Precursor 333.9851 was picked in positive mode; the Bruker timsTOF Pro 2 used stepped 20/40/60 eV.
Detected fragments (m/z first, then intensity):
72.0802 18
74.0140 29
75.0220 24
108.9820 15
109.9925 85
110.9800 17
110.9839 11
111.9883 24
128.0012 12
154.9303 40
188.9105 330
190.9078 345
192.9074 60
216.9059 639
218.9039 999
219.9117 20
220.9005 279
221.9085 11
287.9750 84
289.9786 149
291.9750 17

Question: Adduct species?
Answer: [M+H]+
Question: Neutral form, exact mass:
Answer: 332.9767
Question: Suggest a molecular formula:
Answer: C12H13BrClNO3
Question: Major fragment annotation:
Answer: 216.9059 C7H3BrClO+; 188.9105 C6H3BrCl+; 109.9925 C6H3Cl+
Question: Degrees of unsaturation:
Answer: 6
Question: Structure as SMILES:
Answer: CCCC(NC(=O)c1cc(Cl)ccc1Br)C(=O)O
